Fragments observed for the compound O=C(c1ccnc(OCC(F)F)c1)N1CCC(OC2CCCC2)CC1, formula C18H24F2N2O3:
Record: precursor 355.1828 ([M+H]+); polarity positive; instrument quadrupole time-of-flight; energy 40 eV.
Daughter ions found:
30-100%:
186.037	355.184
5-30%:
106.030	158.042	160.057	215.063	269.111	287.121
0-5%:
122.025	188.053	205.098	215.100
CCS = 192.7
